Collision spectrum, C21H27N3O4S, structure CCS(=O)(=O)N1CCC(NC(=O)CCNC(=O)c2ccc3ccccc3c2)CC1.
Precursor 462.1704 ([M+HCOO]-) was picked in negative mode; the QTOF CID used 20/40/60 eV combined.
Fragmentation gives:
93.002: I = 6
112.077: I = 4
124.077: I = 3
141.104: I = 8
153.103: I = 9
170.061: I = 14
233.097: I = 2
245.097: I = 12
324.172: I = 11
416.166: I = 100
